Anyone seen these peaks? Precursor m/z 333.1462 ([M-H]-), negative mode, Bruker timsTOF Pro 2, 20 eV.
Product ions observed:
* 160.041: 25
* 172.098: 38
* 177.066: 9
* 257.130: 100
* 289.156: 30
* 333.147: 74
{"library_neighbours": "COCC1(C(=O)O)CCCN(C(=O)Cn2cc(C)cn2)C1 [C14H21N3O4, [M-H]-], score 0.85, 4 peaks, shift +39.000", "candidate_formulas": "C10H19F5N6O (-1.7 ppm), C17H22N2O5 (+1.8 ppm), C14H26ClF3O3 (+3.6 ppm); 49 CHNOPSFCl formulas within 10 ppm", "formula": "C17H22N2O5", "neutral_losses": "CO2 (carbon dioxide) to 289.156", "smiles": "COCC1(C(=O)O)CCCN(C(=O)CNC(=O)c2ccccc2)C1", "name": "3-(methoxymethyl)-1-[2-(phenylformamido)acetyl]piperidine-3-carboxylic acid"}
